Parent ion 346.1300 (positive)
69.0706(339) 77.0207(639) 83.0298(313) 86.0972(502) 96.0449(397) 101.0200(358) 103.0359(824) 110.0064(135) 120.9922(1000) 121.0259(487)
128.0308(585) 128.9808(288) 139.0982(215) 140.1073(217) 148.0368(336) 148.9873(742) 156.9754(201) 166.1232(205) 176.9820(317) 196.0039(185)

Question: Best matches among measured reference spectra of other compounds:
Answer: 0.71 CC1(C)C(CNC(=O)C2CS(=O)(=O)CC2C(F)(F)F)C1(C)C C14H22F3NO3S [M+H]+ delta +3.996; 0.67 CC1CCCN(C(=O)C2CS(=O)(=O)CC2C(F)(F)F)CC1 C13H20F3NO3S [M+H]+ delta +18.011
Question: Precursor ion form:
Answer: [M+H]+
Question: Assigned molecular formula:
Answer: C13H22F3NO4S
Question: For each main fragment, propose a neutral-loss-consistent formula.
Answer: 148.0368 C6H5F3N+; 121.0259 C5H4F3+; 103.0359 C5H5F2+; 101.0200 C5H3F2+; 96.0449 C5H6NO+; 86.0972 C5H12N+; 77.0207 C3H3F2+; 69.0706 C5H9+
Question: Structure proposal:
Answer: CCOCC(NC(=O)C1CS(=O)(=O)CC1C(F)(F)F)C(C)C
Question: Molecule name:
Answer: N-(1-ethoxy-3-methylbutan-2-yl)-1,1-dioxo-4-(trifluoromethyl)-1lambda6-thiolane-3-carboxamide
Question: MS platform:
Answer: Bruker timsTOF Pro 2
Question: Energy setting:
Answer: 60 eV
Question: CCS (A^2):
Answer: 170.5
